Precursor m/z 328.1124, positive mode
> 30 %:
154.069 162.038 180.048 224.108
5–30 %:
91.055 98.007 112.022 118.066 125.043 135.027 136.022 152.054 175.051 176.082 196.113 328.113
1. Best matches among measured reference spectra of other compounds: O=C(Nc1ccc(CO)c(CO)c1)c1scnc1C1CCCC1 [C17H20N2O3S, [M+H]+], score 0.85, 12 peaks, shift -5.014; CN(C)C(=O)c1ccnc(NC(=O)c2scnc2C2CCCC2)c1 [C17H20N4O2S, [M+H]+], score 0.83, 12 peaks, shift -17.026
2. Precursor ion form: [M+H]+
3. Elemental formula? C17H17N3O2S
4. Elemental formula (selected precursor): C17H18N3O2S+
5. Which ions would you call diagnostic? 91.055 = benzyl/tropylium
6. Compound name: 4-cyclopentyl-N-(3-oxo-2,3-dihydro-1H-isoindol-5-yl)-1,3-thiazole-5-carboxamide
7. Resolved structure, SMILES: O=C1NCc2ccc(NC(=O)c3scnc3C3CCCC3)cc21
8. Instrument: Bruker timsTOF Pro 2
9. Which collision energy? 40 eV
10. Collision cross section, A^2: 180.1
